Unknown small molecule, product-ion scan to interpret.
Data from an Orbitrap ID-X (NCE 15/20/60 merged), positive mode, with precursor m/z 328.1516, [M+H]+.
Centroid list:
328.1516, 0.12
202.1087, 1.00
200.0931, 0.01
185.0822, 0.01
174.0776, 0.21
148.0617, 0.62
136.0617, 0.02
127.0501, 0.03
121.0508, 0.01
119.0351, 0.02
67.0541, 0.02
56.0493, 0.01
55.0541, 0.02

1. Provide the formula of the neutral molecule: C15H17N7O2
2. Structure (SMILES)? COc1cnc(OC2CCN(c3ncnc4nc[nH]c34)CC2)nc1
